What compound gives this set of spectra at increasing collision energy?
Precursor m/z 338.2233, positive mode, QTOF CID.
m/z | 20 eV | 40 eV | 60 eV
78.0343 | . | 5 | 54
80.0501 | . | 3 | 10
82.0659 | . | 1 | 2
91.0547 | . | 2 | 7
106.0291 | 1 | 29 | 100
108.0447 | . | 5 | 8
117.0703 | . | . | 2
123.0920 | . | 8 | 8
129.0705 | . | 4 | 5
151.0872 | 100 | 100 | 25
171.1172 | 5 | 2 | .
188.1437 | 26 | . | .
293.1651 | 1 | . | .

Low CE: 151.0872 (C8H11N2O+) most intense. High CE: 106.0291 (C6H4NO+) most intense.
adduct: [M+H]+
fragments: 188.1437 C13H18N+; 151.0872 C8H11N2O+; 106.0291 C6H4NO+; 80.0501 C5H6N+; 78.0343 C5H4N+
formula: C21H27N3O
smiles: c1cccc(C23CCCCC2CN3Cc2ccc(C(=O)N(C)C)[nH]2)c1
